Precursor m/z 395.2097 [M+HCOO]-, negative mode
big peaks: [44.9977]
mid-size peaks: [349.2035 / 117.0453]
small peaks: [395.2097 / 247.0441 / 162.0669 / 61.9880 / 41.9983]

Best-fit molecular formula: C21H26N4O. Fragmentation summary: 349.2035 C21H25N4O-, 117.0453 C7H5N2-. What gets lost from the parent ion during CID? CH2O2 (formic acid from the adduct) to 349.2035. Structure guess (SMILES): CC(C)(C)C(N)C(=O)NCc1cccc(Cn2cnc3ccccc32)c1. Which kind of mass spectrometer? Orbitrap ID-X, MSn scans merged into one pseudo-MS2. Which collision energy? merged NCE 15/20/40/60.
